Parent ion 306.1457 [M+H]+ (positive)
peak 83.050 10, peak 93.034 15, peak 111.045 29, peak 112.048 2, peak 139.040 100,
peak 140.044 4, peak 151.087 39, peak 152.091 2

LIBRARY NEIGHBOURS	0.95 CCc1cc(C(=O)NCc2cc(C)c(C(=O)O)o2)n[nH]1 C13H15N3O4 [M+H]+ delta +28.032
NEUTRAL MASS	305.1376
CANDIDATE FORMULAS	C15H19N3O4 (+2.8 ppm), C15H19F4NO (-6.1 ppm), C15H20ClN5 (-7.5 ppm); 27 CHNOPSFCl formulas within 10 ppm
FORMULA	C15H19N3O4
SMILES	o1c(CNC(=O)c2cc(C(C)(C)C)n[nH]2)cc(C)c1C(=O)O
INSTRUMENT	Bruker timsTOF Pro 2
COLLISION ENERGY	40 eV
CCS	174.8
